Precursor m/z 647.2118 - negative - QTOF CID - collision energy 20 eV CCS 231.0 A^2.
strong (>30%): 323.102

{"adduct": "[2M-H]-", "formula": "C16H15F3N2O2"}
